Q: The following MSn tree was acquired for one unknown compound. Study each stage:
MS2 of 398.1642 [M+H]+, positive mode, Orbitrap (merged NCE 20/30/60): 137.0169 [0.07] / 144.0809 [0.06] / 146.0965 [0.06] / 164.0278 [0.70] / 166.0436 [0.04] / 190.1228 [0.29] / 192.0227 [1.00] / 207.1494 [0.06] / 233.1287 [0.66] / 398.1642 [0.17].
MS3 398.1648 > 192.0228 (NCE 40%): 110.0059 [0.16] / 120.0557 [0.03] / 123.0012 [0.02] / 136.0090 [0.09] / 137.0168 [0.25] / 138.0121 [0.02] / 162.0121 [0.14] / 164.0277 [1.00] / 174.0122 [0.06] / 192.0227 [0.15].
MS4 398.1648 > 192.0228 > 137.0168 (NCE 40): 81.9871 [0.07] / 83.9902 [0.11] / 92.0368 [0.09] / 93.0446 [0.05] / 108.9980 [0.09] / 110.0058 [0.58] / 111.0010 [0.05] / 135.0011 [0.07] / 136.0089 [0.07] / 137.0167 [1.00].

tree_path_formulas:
C20H24N5O2S+ -(C12H18N2O)-> C8H6N3OS+ -(C2HNO)-> C6H5N2S+
Give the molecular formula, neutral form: C20H23N5O2S
Tentative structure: CNc1c(C(=O)NCCc2ccccc2N2CCOCC2)sc2nccnc12
